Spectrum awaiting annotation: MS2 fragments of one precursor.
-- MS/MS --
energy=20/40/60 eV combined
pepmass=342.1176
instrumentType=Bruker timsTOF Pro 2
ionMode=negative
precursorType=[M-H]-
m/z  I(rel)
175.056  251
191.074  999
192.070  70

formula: C17H15F2N5O
smiles: O=C(NCc1cccc(F)c1)NCc1nc(-c2ccc(F)cc2)n[nH]1
